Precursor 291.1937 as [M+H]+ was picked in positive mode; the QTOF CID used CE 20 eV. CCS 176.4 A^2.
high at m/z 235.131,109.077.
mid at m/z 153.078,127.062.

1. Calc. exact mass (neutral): 290.1855
2. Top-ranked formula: C14H22N6O
3. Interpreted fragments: 235.131 C10H15N6O+; 153.078 C6H9N4O+; 127.062 C4H7N4O+; 109.077 C6H9N2+
4. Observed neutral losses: C4H8 (butene) to 235.131
5. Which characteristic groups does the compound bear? amide, pyrazole
6. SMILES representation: c1(C(=O)NC(C)c2cn(C(C)(C)C)nc2C)cnnn1C
